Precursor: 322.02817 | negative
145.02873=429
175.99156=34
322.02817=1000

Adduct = [M-H]-
Formula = C16H9N3O3S
Precursor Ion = C16H8N3O3S-
Groups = amide, benzene ring
Smiles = O=C(Nc1ccc2nsnc2c1)c1coc2ccccc2c1=O
Instrument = Orbitrap ID-X
Collision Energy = NCE 20
